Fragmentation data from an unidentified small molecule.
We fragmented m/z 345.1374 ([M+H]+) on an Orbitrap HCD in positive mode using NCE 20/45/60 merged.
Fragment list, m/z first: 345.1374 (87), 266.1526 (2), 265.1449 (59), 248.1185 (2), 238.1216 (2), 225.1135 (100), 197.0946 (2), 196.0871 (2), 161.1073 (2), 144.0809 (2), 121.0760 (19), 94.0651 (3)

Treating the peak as [M+H]+ leaves a neutral of 345.1374 - 1.0073 = 344.1301 Da.
5 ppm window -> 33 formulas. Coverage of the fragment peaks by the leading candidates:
C13H25FO7S -1.1 ppm, 84%
C17H20N4O2S -1.7 ppm, 100%
C12H23F2N2O5P -3.3 ppm, 86%
C17H17FN4O3 +4.8 ppm, 100%
The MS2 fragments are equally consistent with C17H20N4O2S and with C17H17FN4O3; C17H20N4O2S is the formula (-1.7 ppm, RDBE 10).
Fragment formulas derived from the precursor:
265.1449 C16H17N4+, loss of CH4O2S
225.1135 C13H13N4+, loss of C4H8O2S
121.0760 C7H9N2+, loss of C10H12N2O2S
Observed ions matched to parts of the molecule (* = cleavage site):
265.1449 *C1CCN(c2nc(-c3cccnc3)nc3c2CCC3)C1
121.0760 *c1nc(*)c2c(n1)CCC2
The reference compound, CS(=O)(=O)C1CCN(c2nc(-c3cccnc3)nc3c2CCC3)C1, has the formula C17H20N4O2S.
